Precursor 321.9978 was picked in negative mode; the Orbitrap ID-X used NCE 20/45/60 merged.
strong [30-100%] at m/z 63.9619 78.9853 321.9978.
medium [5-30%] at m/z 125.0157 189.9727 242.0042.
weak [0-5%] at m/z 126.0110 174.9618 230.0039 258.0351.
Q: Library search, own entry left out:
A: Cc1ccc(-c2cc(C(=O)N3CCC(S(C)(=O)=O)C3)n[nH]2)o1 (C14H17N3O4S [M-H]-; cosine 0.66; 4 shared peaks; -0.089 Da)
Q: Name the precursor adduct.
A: [M-H]-
Q: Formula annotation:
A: C11H14ClNO4S2
Q: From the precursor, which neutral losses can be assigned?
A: O2S (sulfur dioxide) to 258.0351
Q: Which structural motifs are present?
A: sulfone, sulfonamide, benzene ring, aryl chloride
Q: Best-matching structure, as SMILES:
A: CC1(NS(=O)(=O)c2ccc(Cl)cc2)CCS(=O)(=O)C1
